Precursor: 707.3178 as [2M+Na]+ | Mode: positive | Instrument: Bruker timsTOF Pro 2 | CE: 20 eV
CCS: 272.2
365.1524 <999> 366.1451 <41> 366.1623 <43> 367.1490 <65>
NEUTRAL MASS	342.1627
FORMULA	C17H22N6S
PRECURSOR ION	C34H44N12NaS2+
